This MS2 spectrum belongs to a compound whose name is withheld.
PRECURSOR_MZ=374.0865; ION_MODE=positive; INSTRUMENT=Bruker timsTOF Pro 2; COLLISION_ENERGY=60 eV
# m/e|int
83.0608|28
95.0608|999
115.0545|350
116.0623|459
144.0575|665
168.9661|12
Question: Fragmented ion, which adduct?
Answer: [M+H]+
Question: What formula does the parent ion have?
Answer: C18H21BrN3O+
Question: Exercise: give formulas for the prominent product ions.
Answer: 144.0575 C8H6N3+, 116.0623 C9H8+, 115.0545 C9H7+, 95.0608 C5H7N2+
Question: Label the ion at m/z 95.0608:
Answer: C5H7N2+
Question: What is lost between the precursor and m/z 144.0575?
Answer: C10H15BrO
Question: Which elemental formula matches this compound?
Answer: C18H20BrN3O
Question: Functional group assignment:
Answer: amide; benzene ring; imidazole; aryl bromide
Question: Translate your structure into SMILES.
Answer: Cn1ccnc1CN(C(=O)C1CC1c1cccc(Br)c1)C1CC1
